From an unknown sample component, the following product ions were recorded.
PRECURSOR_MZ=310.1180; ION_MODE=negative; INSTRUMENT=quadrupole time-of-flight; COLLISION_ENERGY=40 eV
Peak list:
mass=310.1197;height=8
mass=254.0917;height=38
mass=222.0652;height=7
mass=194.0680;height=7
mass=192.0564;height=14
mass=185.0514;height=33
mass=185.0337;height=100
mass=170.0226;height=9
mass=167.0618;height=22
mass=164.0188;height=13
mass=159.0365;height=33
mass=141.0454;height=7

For [M-H]- the neutral molecule weighs 310.1180 + 1.0073 = 311.1253.
Of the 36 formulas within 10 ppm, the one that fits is C15H16F3N3O (+2.3 ppm, RDBE 8).
Main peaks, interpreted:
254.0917 C12H11F3N3-, loss of C3H4O
192.0564 C12H6N3-, loss of C3H9F3O
185.0337 C8H4F3N2-, loss of C7H11NO
170.0226 C8H3F3N-, loss of C7H12N2O
167.0618 C11H7N2-, loss of C4H8F3NO
164.0188 C8H2F2N2-, loss of C7H13FNO
159.0365 C9H4FN2-, loss of C6H11F2NO
Cleaved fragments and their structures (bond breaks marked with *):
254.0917 *N1CCC(Nc2cc(C#N)ccc2C(F)(F)F)C1
185.0337 *Nc1cc(C#N)ccc1C(F)(F)F
170.0226 *c1cc(C#N)ccc1C(F)(F)F
Compound: CCC(=O)N1CCC(Nc2cc(C#N)ccc2C(F)(F)F)C1; Formula: C15H16F3N3O
